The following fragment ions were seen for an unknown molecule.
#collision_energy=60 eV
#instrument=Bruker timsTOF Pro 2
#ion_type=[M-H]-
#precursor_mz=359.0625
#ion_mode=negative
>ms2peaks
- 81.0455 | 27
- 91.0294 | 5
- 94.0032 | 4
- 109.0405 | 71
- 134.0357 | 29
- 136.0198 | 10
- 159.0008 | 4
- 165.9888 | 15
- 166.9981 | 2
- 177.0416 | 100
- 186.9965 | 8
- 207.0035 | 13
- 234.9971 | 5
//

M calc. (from [M-H]-): 359.0625 + 1.0073 = 360.0698 Da
Of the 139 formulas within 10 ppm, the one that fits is C16H13FN4O3S (+1.5 ppm, RDBE 12).
Interpreting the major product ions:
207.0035 C9H4FN2OS-, loss of C7H8N2O2
186.9965 C9H3N2OS-, loss of C7H9FN2O2
134.0357 C6H4N3O-, loss of C10H8FNO2S
109.0405 C5H5N2O-, loss of C11H7FN2O2S
91.0294 C5H3N2-, loss of C11H9FN2O3S
81.0455 C4H5N2-, loss of C12H7FN2O3S
Structural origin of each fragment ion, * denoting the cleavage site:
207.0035 *Nc1nc(-c2ccc(O*)c(F)c2)cs1
134.0357 *NC(=O)c1cc(C)nc(*)n1
109.0405 *c1cc(C)nc(O)n1
91.0294 *c1cc(C)nc(*)n1
The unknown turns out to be N-[4-(3-fluoro-4-methoxyphenyl)-1,3-thiazol-2-yl]-2-hydroxy-6-methylpyrimidine-4-carboxamide; its formula is C16H13FN4O3S and its SMILES is COc1ccc(-c2csc(NC(=O)c3cc(C)nc(O)n3)n2)cc1F.
